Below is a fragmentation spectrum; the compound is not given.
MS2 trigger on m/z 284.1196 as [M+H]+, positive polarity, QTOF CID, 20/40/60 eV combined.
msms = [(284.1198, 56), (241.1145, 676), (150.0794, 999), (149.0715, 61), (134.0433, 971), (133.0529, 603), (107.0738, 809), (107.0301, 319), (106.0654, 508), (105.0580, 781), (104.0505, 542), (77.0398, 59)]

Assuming [M+H]+, what neutral mass results? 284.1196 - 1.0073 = 283.1123 Da.
Q: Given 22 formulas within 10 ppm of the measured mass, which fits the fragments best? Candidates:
C16H14FN3O +0.8 ppm, 85%
C8H18FN5O3S +3.1 ppm, 71%
C13H15F2N3O2 -3.2 ppm, 74%
C11H17N5O2S +7.2 ppm, 68%
Given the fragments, C16H14FN3O is the most plausible formula (+0.8 ppm; RDBE 11).
Subformula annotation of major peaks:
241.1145 C15H14FN2+, loss of isocyanic acid (CHNO)
150.0794 C8H10N2O+, loss of C8H5FN
149.0715 C8H9N2O+, loss of C8H6FN
133.0529 C8H7NO+, loss of C8H8FN2
107.0301 C7H4F+, loss of C9H11N3O
106.0654 C7H8N+, loss of C9H7FN2O
Structural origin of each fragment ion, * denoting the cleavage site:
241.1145 *c1cccc(NCc2cc(C#N)ccc2F)c1C
150.0794 *Nc1cccc(C(N)=O)c1C
149.0715 *Nc1cccc(C(N)=O)c1C
133.0529 *c1cccc(C(N)=O)c1C
Identity: 3-{[(5-cyano-2-fluorophenyl)methyl]amino}-2-methylbenzamide, C16H14FN3O, structure Cc1c(NCc2cc(C#N)ccc2F)cccc1C(N)=O.
